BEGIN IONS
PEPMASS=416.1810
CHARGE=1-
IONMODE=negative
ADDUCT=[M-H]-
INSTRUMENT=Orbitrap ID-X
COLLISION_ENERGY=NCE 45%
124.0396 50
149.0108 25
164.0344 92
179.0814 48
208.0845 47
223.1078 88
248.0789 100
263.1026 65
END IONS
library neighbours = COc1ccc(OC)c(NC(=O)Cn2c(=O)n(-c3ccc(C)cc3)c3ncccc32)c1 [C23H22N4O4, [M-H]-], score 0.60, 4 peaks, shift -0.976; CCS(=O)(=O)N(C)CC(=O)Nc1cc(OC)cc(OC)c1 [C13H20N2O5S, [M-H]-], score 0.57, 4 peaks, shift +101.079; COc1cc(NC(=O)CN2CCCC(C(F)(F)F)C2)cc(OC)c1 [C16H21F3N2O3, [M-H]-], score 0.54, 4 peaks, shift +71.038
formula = C21H27N3O6
fragments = 263.1026 C13H15N2O4-, 248.0789 C12H12N2O4-, 223.1078 C11H15N2O3-, 164.0344 C8H6NO3-, 124.0396 C6H6NO2-
groups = amide, methoxy, tertiary amine, benzene ring, pyridine, morpholine
smiles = COc1ccc(NC(=O)Cn2cc(OC)c(=O)cc2CN2CCOCC2)cc1OC
